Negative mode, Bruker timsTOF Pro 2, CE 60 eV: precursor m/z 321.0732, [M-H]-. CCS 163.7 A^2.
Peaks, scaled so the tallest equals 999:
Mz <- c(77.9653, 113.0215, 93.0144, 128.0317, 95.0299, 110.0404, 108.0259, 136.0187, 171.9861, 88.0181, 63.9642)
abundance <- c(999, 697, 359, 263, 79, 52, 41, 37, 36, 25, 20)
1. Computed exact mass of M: 322.0799
2. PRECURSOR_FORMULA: C12H15F2N2O4S-
3. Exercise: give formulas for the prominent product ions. 113.0215 C6H3F2-, 93.0144 C6H2F-, 77.9653 NO2S-
4. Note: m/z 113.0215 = C6H3F2-
5. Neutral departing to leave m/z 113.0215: C6H12N2O4S
6. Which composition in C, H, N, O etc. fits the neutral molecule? C12H16F2N2O4S
7. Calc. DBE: 5
8. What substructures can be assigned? carboxylic acid; primary amine; sulfonamide; benzene ring; aryl fluoride
9. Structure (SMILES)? NCCCCC(NS(=O)(=O)c1cccc(F)c1F)C(=O)O
10. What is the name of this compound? (2S)-6-amino-2-(2,3-difluorobenzenesulfonamido)hexanoic acid
